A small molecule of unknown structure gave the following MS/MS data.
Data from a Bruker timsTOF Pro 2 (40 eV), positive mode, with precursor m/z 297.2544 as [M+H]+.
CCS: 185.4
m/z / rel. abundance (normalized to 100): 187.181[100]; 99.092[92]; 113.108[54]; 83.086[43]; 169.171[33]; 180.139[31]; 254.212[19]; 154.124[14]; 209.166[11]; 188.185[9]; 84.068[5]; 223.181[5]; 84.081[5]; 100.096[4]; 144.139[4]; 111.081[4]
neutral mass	296.2464
fragments	254.212 C15H28NO2+, 187.181 C10H23N2O+, 180.139 C11H18NO+, 169.171 C10H21N2+, 154.124 C9H16NO+, 113.108 C6H13N2+, 99.092 C5H11N2+, 83.086 C6H11+
formula	C17H32N2O2
name	2-cyclopentyl-1-[4-(2-hydroxy-3,3-dimethylbutyl)piperazin-1-yl]ethan-1-one
smiles	CC(C)(C)C(O)CN1CCN(C(=O)CC2CCCC2)CC1
